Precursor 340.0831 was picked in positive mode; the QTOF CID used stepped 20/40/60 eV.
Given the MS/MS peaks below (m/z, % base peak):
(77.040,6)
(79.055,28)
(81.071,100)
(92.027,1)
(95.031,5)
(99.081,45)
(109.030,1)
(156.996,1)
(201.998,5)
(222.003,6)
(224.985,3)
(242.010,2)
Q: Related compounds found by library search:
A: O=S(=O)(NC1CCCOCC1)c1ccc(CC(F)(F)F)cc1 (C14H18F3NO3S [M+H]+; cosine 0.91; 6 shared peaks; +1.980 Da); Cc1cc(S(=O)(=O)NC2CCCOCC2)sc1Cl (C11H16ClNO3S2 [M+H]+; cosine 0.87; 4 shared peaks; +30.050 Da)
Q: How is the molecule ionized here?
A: [M+H]+
Q: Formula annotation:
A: C13H16F3NO4S
Q: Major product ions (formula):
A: 222.003 C7H6F2NO3S+, 99.081 C6H11O+, 81.071 C6H9+
Q: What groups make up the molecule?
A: sulfonamide, benzene ring, trifluoromethyl
Q: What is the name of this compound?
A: N-(oxepan-4-yl)-2-(trifluoromethoxy)benzene-1-sulfonamide
Q: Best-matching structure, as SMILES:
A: O=S(=O)(NC1CCCOCC1)c1ccccc1OC(F)(F)F
